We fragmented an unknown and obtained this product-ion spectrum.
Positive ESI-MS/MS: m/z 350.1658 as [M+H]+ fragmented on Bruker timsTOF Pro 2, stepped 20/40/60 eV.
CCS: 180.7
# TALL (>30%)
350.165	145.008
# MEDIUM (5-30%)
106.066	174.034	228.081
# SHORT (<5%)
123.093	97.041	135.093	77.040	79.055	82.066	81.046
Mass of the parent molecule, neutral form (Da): 349.1572. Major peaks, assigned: 228.081 C9H14N3O2S+; 145.008 C4H5N2O2S+; 106.066 C7H8N+. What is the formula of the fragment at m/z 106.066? C7H8N+. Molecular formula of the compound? C16H23N5O2S. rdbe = 8. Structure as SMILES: c1(CNC2CCN(S(=O)(=O)c3cnn(C)c3)CC2)ccc(C)cn1.
